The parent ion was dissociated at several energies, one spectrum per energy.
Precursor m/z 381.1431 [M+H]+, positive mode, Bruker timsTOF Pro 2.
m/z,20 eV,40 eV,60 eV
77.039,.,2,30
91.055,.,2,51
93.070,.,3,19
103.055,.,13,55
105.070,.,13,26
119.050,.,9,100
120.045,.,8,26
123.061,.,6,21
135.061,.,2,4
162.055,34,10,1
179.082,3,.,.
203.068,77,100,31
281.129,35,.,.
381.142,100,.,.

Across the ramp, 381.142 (C19H20F3N2O3+) is the base peak at the low end and 119.050 (C8H7O+) at the high end.
fragments: 203.068 C10H10F3O+; 162.055 C9H8NO2+; 119.050 C8H7O+; 105.070 C8H9+; 103.055 C8H7+; 93.070 C7H9+; 91.055 C7H7+; 77.039 C6H5+
formula: C19H19F3N2O3
smiles: CC(=O)Nc1ccc(C(=O)NCc2ccc(COCC(F)(F)F)cc2)cc1
name: 4-acetamido-N-({4-[(2,2,2-trifluoroethoxy)methyl]phenyl}methyl)benzamide
